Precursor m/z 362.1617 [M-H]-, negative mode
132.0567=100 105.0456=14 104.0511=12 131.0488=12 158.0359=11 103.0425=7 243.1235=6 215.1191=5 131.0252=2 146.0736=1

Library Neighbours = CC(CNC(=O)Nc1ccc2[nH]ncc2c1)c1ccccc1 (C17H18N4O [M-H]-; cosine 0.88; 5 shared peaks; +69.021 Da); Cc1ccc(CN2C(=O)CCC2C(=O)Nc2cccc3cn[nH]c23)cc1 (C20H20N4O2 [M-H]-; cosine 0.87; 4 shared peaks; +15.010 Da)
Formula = C20H21N5O2
Precursor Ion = C20H20N5O2-
Smiles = O=C(Nc1ccc2[nH]ncc2c1)C1CCCN(C(=O)Nc2ccccc2)C1
Instrument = Bruker timsTOF Pro 2
Collision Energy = 60 eV
Ccs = 204.1
